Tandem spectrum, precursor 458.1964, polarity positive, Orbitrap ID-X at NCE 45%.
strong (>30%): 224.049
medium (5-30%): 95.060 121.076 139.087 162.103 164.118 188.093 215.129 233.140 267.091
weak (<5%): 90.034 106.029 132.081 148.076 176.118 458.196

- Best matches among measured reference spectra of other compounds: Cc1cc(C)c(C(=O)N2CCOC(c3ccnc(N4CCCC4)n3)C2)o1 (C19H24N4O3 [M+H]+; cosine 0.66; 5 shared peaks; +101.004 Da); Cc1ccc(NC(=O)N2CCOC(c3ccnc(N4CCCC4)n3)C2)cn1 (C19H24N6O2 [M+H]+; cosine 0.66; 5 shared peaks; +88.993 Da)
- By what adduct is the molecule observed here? [M+H]+
- Exact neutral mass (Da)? 457.1896
- Chemical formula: C21H27N7O3S
- Annotate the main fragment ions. 233.140 C12H17N4O+, 224.049 C9H10N3O2S+, 164.118 C9H14N3+
- Give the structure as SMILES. CC(C)n1nnc2cc(S(=O)(=O)N(C)CC(=O)N3CCN(c4ccccn4)CC3)ccc21
